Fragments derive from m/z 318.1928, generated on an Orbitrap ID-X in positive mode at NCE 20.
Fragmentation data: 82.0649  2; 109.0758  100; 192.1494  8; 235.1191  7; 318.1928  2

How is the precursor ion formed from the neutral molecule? [M+H]+
Formula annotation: C16H23N5O2
Assigned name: 2-({1-[(1,3-dimethyl-1H-pyrazol-4-yl)methyl]piperidin-4-yl}oxy)-5-methoxypyrimidine
SMILES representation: COc1cnc(OC2CCN(Cc3cn(C)nc3C)CC2)nc1
